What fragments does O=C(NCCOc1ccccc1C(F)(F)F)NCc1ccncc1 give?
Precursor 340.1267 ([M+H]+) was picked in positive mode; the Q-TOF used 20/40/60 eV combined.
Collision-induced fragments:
* 80.050:6 [C5H6N+]
* 92.050:3 [C6H6N+]
* 93.058:17 [C6H7N+]
* 107.061:13
* 135.056:59
* 166.067:14
* 178.098:5
* 340.128:100 [C16H17F3N3O2+]
